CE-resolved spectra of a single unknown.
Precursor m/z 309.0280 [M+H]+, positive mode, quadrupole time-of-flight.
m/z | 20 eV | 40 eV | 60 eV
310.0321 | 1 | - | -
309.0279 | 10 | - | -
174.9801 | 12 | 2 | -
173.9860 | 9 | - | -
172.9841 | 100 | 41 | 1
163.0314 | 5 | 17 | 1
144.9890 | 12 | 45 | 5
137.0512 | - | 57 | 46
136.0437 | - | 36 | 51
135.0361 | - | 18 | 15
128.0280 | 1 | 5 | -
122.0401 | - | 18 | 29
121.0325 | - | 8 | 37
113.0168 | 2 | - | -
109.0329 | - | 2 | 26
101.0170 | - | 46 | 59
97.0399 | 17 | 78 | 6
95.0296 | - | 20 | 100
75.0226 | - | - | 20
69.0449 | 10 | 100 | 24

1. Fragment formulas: 163.0314 C8H7N2S+; 144.9890 C4H5N2S2+; 137.0512 C7H6FN2+; 136.0437 C7H5FN2+; 135.0361 C7H4FN2+; 101.0170 C3H5N2S+; 95.0296 C6H4F+; 75.0226 C6H3+
2. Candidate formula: C12H9FN4OS2
3. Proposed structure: n1c(-c2ccc(F)cc2)noc1CSc1nnc(C)s1
